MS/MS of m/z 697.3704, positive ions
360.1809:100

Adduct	[2M+Na]+
Formula	C19H23N5O
Instrument	Bruker timsTOF Pro 2
Collision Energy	stepped 20/40/60 eV
Ccs	265.6
